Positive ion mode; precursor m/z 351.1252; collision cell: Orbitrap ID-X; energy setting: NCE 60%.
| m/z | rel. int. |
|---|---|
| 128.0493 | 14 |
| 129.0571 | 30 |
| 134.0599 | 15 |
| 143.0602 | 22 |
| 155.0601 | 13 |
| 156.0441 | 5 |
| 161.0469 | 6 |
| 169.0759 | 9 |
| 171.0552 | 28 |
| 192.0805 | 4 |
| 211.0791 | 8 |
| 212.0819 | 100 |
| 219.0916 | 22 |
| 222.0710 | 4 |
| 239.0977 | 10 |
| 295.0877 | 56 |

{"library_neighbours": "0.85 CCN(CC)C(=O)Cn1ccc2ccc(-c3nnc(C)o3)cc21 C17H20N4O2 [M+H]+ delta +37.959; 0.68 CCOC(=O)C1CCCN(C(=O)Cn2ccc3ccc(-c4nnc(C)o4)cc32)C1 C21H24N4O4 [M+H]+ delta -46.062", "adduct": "[M+H]+", "formula": "C19H15FN4O2", "groups": "amide; benzene ring; indole; aryl fluoride", "smiles": "Cc1nnc(-c2ccc3ccn(CC(=O)Nc4ccccc4F)c3c2)o1"}
